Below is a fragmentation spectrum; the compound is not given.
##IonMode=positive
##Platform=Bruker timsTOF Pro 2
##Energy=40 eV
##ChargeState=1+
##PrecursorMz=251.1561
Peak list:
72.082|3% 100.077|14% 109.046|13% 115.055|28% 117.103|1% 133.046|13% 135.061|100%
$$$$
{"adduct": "[M+H]+", "neutral_mass": "250.1481", "precursor_ion": "C14H20FN2O+", "fragments": "135.061 C9H8F+, 133.046 C9H6F+, 100.077 C5H10NO+", "diagnostic_ions": "109.046 = fluorobenzyl", "formula": "C14H19FN2O", "rdbe": "6", "groups": "amide, secondary amine, benzene ring, aryl fluoride", "smiles": "CC(C)(CNC1CCc2ccc(F)cc21)C(N)=O"}
